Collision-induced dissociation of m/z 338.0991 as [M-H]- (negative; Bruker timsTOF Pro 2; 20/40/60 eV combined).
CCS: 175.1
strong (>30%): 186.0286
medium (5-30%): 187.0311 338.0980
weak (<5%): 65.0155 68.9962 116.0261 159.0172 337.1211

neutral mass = 339.1055
precursor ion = C13H11F3N7O-
fragments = 186.0286 C7H3F3N3-
formula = C13H12F3N7O
rdbe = 10
smiles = CCn1nncc1CNC(=O)c1cc2nccc(C(F)(F)F)n2n1
name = N-[(1-ethyl-1H-1,2,3-triazol-5-yl)methyl]-7-(trifluoromethyl)pyrazolo[1,5-a]pyrimidine-2-carboxamide
